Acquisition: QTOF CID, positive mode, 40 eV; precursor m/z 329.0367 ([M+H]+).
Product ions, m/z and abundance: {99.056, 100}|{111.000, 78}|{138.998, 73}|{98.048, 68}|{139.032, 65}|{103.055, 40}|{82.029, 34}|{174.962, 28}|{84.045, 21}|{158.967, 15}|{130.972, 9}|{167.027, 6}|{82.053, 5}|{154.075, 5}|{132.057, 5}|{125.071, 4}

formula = C13H13ClN2O4S
smiles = Cc1cc(NC(=O)C(C)S(=O)(=O)c2ccccc2Cl)on1
